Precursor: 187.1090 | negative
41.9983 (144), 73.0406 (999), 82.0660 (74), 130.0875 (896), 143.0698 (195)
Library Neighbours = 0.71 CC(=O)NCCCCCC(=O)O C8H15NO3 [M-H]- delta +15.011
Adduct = [M-H]-
Formula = C8H16N2O3
Class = Organic acids and derivatives > Carboxylic acids and derivatives
Name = Glycyl-L-leucine
Smiles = CC(C)CC(NC(=O)CN)C(=O)O
Instrument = Orbitrap ID-X
Collision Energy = 60% (normalized)
